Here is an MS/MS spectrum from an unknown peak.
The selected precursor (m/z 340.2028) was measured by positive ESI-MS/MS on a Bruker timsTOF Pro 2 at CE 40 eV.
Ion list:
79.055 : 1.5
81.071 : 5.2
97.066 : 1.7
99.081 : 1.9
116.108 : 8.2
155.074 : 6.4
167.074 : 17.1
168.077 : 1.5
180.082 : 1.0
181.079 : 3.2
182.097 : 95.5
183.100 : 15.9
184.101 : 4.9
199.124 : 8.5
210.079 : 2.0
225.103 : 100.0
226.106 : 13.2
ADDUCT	[M+H]+
NEUTRAL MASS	339.1947
FRAGMENTS	225.103 C14H13N2O+, 199.124 C13H15N2+, 182.097 C13H12N+, 167.074 C12H9N+, 155.074 C11H9N+, 116.108 C6H14NO+, 81.071 C6H9+
FORMULA	C20H25N3O2
SMILES	CC(NC(=O)NCCC1CCCO1)c1ccc(-c2cccnc2)cc1
